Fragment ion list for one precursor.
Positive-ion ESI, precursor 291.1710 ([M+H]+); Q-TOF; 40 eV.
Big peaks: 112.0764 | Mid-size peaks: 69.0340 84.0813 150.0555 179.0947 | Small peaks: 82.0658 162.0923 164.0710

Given [M+H]+, one obtains M = 291.1710 - 1.0073 = 290.1637 Da.
14 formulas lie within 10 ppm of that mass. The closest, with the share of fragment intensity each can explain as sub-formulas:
C9H22N8OS 0.0 ppm, 91%
C16H22N2O3 +2.3 ppm, 100%
C11H23ClN6O +5.3 ppm, 99%
C10H23N6O2P +5.9 ppm, 91%
C9H19FN8O2 +7.7 ppm, 92%
C16H22N2O3 accounts for the largest share of fragment intensity and is selected (+2.3 ppm, RDBE 7).
Interpretation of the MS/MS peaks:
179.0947 C10H13NO2+, loss of C6H10NO
150.0555 C8H8NO2+, loss of C8H15NO
112.0764 C6H10NO+, loss of C10H13NO2
84.0813 C5H10N+, loss of C11H13NO3
69.0340 C4H5O+, loss of C12H18N2O2
Our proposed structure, COc1ccc2c(c1)N(CCN1CCCC1=O)CC(C)O2, matches the formula C16H22N2O3.
